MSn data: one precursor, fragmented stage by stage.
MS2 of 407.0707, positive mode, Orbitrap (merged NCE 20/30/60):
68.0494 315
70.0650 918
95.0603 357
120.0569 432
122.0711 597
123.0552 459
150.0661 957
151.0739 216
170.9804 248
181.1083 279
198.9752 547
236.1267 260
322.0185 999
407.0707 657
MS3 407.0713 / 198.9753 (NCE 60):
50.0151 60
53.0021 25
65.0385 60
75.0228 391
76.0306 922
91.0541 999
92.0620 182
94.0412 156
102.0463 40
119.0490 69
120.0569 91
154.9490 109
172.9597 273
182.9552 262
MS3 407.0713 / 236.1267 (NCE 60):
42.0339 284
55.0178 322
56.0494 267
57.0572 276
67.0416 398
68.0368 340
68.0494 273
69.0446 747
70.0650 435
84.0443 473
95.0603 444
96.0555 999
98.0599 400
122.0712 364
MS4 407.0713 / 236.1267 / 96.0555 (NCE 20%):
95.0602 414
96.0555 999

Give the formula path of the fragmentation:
C17H20BrN4O3+, minus C9H12N4O2 gives C8H8BrO+
C17H20BrN4O3+, minus C6H4BrO gives C11H16N4O2+, minus C7H10NO2 gives C4H6N3+
What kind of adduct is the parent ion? [M+H]+. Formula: C17H19BrN4O3. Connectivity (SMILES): CC(Oc1ccc(Br)cc1)C(=O)Nc1cnn(CC(=O)NC2CC2)c1.
